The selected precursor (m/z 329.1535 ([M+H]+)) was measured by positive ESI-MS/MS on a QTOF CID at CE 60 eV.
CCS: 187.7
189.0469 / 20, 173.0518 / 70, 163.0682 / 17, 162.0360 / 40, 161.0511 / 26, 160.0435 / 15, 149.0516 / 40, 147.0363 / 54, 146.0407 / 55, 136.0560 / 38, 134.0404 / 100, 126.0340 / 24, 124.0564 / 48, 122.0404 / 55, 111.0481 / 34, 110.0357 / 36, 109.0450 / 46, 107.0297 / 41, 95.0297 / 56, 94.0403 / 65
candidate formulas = C15H30ClFS2 (+0.2 ppm), C15H24N2O4S (+1.7 ppm), C10H25ClN6O2S (+4.3 ppm), C16H17FN6O (+4.4 ppm), C14H27Cl2FN2O (-6.8 ppm); 49 CHNOPSFCl formulas within 10 ppm
formula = C16H17FN6O
fragments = 147.0363 C8H4FN2+, 110.0357 C4H4N3O+, 109.0450 C7H6F+, 95.0297 C6H4F+, 94.0403 C4H4N3+
diagnostic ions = 109.0450 = fluorobenzyl
groups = amide; benzene ring; pyrazole; aryl fluoride
smiles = CC(C)(C)n1cc(NC(=O)c2cn(-c3ccc(F)cc3)nn2)cn1
name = N-(1-tert-butyl-1H-pyrazol-4-yl)-1-(4-fluorophenyl)-1H-1,2,3-triazole-4-carboxamide
